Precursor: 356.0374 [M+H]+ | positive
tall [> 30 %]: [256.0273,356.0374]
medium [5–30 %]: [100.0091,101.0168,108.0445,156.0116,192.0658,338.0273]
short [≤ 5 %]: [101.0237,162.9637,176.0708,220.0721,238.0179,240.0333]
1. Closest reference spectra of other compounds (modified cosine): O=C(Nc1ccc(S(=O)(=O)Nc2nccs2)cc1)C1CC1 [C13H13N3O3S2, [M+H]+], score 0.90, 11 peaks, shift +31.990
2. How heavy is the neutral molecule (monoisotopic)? 355.0297
3. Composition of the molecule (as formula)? C13H13N3O5S2
4. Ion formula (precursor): C13H14N3O5S2+
5. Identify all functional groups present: carboxylic acid; amide; sulfonamide; benzene ring; thiazole
6. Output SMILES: O=C(O)CCC(=O)Nc1ccc(S(=O)(=O)Nc2nccs2)cc1
7. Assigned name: succinylsulfathiazole
8. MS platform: Orbitrap ID-X
9. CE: NCE 20%
